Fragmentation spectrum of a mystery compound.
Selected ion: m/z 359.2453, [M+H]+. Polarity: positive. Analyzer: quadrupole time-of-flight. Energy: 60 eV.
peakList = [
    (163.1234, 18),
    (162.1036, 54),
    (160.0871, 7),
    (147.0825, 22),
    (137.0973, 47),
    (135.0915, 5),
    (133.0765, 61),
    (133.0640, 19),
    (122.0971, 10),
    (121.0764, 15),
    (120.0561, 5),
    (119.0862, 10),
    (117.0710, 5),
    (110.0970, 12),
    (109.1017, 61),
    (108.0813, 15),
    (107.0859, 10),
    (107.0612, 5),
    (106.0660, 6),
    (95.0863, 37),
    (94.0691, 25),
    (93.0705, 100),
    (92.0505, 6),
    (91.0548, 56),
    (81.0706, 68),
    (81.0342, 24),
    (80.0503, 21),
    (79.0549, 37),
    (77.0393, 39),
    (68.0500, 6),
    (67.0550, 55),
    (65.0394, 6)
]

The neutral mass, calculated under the [M+H]+ assumption, is 359.2453 - 1.0073 = 358.2380 Da.
Tolerance 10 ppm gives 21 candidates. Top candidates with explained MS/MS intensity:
C13H30N10S +1.3 ppm, 91%
C20H30N4O2 +3.2 ppm, 97%
C13H27FN10O +7.5 ppm, 96%
Fragment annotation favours C20H30N4O2, with a +3.2 ppm error and RDBE of 8.
Reading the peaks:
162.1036 C9H12N3+, loss of C11H19NO2
137.0973 C9H13O+, loss of C11H18N4O
133.0765 C8H9N2+, loss of C12H22N2O2
109.1017 C8H13+, loss of C12H18N4O2
93.0705 C7H9+, loss of C13H22N4O2
91.0548 C7H7+, loss of C13H24N4O2
81.0706 C6H9+, loss of C14H22N4O2
77.0393 C6H5+, loss of C14H26N4O2
67.0550 C5H7+, loss of C15H24N4O2
Suggested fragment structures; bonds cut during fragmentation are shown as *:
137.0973 *C(=O)C=C1CCC(C)CC1
109.1017 *C=C1CCC(C)CC1
93.0705 *C=C1CCC(*)CC1
91.0548 *C=C1CCC(*)CC1
Candidate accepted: COCc1n[nH]c(C2CN(C(=O)C=C3CCC(C)CC3)CC2C2CC2)n1, C20H30N4O2.
Any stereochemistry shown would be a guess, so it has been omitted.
